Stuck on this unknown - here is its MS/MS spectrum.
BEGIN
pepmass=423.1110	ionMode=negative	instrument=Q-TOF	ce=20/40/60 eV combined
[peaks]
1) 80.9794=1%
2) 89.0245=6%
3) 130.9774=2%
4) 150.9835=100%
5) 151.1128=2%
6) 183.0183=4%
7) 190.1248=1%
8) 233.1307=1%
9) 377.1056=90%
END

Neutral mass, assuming [M+HCOO]-: 423.1110 - 44.9982 = 378.1128 Da.
Taking C18H17F3N4S from the 142 candidates at 10 ppm (+0.5 ppm error, RDBE 11).
Major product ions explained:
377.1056 C18H16F3N4S-, loss of formic acid from the adduct (CH2O2)
150.9835 C5H2F3S-, loss of C14H16N4O2
Fragment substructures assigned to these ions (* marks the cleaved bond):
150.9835 *c1csc(C(F)(F)F)c1
Taken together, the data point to 4-{5H,6H,7H,8H-[1,2,4]triazolo[4,3-a]pyridin-3-yl}-N-{[5-(trifluoromethyl)thiophen-3-yl]methyl}aniline (C18H17F3N4S; FC(F)(F)c1cc(CNc2ccc(-c3nnc4n3CCCC4)cc2)cs1).
